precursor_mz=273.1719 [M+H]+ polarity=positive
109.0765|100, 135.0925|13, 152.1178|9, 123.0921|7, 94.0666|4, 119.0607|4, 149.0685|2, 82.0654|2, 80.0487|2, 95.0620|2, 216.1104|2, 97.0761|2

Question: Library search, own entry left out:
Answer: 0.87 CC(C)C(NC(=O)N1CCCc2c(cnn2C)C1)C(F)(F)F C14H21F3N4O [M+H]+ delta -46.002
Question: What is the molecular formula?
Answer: C15H20N4O
Question: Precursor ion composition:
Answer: C15H21N4O+
Question: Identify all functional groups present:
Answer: amide, nitrile, pyrazole
Question: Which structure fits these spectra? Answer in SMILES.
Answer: C1Cc2c(cnn2C)CN(C(=O)CC2(C#N)CCC2)C1
Question: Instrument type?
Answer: Bruker timsTOF Pro 2
Question: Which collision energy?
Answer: 40 eV
Question: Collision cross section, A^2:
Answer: 159.0
